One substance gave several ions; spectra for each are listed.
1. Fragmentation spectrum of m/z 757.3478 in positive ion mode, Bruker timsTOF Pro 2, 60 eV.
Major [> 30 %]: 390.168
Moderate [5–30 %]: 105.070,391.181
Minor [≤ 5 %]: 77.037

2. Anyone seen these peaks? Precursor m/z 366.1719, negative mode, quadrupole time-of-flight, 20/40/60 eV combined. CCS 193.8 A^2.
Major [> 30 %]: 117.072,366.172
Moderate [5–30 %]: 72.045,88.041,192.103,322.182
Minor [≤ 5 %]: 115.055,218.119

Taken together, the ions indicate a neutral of 367.1793 from 757.3478 as [2M+Na]+, 367.1792 from 366.1719 as [M-H]-.
Q: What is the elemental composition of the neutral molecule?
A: C22H25NO4
Q: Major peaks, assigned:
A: from the [2M+Na]+ precursor, 390.168 C22H25NNaO4+; 105.070 C8H9+
Q: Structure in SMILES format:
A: Cc1ccccc1COC(C)C(=O)N1CC(C(=O)O)C(c2ccccc2)C1
Q: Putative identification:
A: (3S,4R)-1-{2-[(2-methylphenyl)methoxy]propanoyl}-4-phenylpyrrolidine-3-carboxylic acid
